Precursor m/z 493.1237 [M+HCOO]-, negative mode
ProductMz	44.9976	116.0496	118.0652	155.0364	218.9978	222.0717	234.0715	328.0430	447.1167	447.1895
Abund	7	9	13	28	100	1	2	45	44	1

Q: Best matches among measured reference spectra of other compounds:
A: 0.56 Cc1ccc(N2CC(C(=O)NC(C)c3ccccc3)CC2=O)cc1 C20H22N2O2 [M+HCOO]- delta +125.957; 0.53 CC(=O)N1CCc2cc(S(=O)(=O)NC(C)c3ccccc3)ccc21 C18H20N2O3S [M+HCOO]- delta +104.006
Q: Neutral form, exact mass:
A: 448.1257
Q: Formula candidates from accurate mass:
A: C25H21FN2O3S (-0.4 ppm), C17H25N2O10P (+1.8 ppm), C14H18F2N8O7 (-2.6 ppm); 149 CHNOPSFCl formulas within 5 ppm
Q: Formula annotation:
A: C25H21FN2O3S
Q: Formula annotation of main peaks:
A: 447.1167 C25H20FN2O3S-
Q: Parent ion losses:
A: CH2O2 (formic acid from the adduct) to 447.1167
Q: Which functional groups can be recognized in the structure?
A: amide; sulfone; benzene ring; indole; aryl fluoride
Q: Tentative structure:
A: O=C(CS(=O)(=O)c1cn(Cc2ccc(F)cc2)c2ccccc12)N1CCc2ccccc21
Q: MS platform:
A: Orbitrap ID-X
Q: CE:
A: stepped or merged NCE 15/20/60
